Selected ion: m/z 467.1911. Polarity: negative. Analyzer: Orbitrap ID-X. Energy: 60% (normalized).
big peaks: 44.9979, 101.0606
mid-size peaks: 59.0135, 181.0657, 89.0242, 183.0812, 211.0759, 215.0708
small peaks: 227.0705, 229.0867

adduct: [M+HCOO]-
formula: C22H30O8
np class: Terpenoids / Sesquiterpenoids
smiles: C=C1C(=O)OC2C=C(CO)CCC=C(CO)C(OC(C)=O)C(OC(=O)C(C)CC)C12
reported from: Acanthospermum hispidum
